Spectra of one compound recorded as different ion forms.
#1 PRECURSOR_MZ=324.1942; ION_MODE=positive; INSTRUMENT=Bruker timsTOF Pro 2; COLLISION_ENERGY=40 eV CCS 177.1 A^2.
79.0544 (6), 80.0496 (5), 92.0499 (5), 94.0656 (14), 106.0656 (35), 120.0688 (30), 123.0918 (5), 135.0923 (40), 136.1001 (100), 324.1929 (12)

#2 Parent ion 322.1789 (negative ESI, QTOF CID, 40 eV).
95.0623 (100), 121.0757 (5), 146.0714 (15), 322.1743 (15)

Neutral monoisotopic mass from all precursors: 323.1869 from 324.1942 as [M+H]+; 323.1862 from 322.1789 as [M-H]-.
1. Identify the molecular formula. C17H21N7
2. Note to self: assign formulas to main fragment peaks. from the [M-H]- precursor, 121.0757 C7H9N2-; 95.0623 C5H7N2-
3. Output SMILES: Cc1cc(C)n(-c2cncc(NCc3ccnc(N(C)C)c3)n2)n1
